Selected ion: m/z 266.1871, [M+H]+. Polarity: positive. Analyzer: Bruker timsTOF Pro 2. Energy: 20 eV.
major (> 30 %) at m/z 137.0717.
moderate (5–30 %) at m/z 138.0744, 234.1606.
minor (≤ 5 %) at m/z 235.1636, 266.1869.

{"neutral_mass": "265.1790", "precursor_ion": "C14H24N3O2+", "fragments": "234.1606 C13H20N3O+; 137.0717 C7H9N2O+", "neutral_losses": "CH4O (methanol) to 234.1606", "formula": "C14H23N3O2", "rdbe": "5", "groups": "amide; methoxy; piperidine; pyrazole", "smiles": "CCc1nn(C)cc1C(=O)N1CCC(C)(OC)CC1"}
